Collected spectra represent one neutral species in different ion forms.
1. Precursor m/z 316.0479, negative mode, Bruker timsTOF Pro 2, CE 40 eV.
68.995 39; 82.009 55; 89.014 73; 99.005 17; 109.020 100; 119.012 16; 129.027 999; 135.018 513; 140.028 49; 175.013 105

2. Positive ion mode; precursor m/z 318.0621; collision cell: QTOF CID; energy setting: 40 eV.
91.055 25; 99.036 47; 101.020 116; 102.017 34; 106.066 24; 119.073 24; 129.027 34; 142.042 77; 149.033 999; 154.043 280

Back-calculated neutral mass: 317.0552 from 316.0479 as [M-H]-, 317.0548 from 318.0621 as [M+H]+.
1. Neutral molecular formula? C13H11ClF3N3O
2. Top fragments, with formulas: from the [M-H]- precursor, 175.013 C6H2F3N2O-; 135.018 C4H2F3N2-; 129.027 C5H3F2N2-; 109.020 C5H2FN2-; 89.014 C5HN2-
3. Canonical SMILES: Cc1ccc(NC(=O)Cn2ccc(C(F)(F)F)n2)c(Cl)c1
